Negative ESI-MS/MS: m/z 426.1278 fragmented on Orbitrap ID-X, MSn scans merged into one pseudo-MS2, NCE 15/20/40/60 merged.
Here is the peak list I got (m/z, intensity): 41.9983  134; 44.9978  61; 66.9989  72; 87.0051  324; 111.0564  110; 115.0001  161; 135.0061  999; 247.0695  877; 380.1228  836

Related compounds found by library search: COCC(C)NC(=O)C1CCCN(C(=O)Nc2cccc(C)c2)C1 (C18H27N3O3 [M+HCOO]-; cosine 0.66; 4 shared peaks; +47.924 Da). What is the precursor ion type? [M+HCOO]-. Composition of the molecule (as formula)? C18H18F3N3O3. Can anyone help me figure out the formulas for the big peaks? 380.1228 C18H17F3N3O3-; 247.0695 C10H10F3N2O2-; 135.0061 C5H2F3O-; 115.0001 C5HF2O-; 111.0564 C5H7N2O-; 87.0051 C4HF2-; 41.9983 CNO-. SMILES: C(F)(F)(F)c1occc1C(=O)N1CCN(C(=O)Nc2ccc(C)cc2)CC1.
